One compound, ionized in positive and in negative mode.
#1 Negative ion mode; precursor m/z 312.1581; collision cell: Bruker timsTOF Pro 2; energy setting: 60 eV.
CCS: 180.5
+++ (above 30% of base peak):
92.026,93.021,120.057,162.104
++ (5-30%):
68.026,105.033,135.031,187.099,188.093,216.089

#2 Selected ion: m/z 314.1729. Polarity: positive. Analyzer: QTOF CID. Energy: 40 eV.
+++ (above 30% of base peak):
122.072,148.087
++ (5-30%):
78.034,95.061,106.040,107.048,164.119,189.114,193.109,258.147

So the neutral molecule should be 313.1654 from 312.1581 as [M-H]-; 313.1656 from 314.1729 as [M+H]+.
Proposed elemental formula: C15H19N7O
Which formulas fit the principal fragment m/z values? from the [M-H]- precursor, 187.099 C10H11N4-; 135.031 C5H3N4O-; 120.057 C6H6N3-; 93.021 C3HN4-; 92.026 C4H2N3-
Deduced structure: O=C(NC1(c2nnc[nH]2)CCC1)c1ccnc(N2CCCC2)n1
